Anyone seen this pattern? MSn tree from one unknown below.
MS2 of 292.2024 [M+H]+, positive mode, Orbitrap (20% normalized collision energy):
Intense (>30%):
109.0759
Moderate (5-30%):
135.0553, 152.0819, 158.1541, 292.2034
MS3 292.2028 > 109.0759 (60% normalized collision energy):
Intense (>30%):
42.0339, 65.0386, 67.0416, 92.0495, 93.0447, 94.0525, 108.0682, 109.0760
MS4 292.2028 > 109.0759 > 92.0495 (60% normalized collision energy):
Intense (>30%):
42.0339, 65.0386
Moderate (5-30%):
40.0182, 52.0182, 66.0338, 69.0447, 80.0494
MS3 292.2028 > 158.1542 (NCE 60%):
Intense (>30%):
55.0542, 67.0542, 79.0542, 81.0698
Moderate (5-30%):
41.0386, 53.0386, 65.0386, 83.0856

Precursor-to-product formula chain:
C16H26N3O2+ -(C10H17NO2)-> C6H9N2+ -(H3N)-> C6H6N+
C16H26N3O2+ -(C7H6N2O)-> C9H20NO+
Which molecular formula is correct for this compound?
C16H25N3O2
Proposed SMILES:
Cc1cnccc1NC(=O)NC(C)(CO)C1CCCCC1
